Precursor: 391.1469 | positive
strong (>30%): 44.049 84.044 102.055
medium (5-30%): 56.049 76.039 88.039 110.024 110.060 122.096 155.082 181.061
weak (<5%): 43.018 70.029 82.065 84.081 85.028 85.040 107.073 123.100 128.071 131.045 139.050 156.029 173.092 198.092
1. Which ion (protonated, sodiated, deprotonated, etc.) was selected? [M+H]+
2. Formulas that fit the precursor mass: C10H27ClN8O2S2 (+2.4 ppm), C14H22N4O9 (+2.4 ppm), C18H25F2O5P (-2.9 ppm), C21H21F3N2S (+4.8 ppm); 66 CHNOPSFCl formulas within 5 ppm
3. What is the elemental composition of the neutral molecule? C14H22N4O9
4. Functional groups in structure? carboxylic acid, amide, primary amine
5. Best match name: Epitalon
6. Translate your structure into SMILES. CC(N)C(=O)NC(CCC(=O)O)C(=O)NC(CC(=O)O)C(=O)NCC(=O)O
7. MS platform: Orbitrap ID-X
8. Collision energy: NCE 60
